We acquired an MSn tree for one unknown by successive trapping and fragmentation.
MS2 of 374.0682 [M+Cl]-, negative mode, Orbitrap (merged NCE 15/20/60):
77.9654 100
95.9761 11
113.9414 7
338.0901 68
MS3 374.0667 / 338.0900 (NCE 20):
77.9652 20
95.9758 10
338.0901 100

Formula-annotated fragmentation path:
C12H21ClNO8S-, minus ClH gives C12H20NO8S-
Q: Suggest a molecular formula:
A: C12H21NO8S
Q: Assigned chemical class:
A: Dioxolopyrans
Q: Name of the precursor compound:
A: topiramate
Q: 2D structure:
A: CC1(C)OC2COC3(COS(N)(=O)=O)OC(C)(C)OC3C2O1
